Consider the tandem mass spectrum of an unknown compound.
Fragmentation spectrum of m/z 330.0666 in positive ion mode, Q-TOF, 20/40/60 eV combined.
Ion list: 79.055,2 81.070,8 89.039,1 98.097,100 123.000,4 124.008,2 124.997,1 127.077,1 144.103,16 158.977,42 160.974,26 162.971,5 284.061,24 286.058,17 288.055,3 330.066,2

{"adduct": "[M+H]+", "formula": "C15H17Cl2NO3", "smiles": "O=C(Cc1c(Cl)cccc1Cl)NC1(C(=O)O)CCCCC1", "name": "1-[2-(2,6-dichlorophenyl)acetamido]cyclohexane-1-carboxylic acid"}
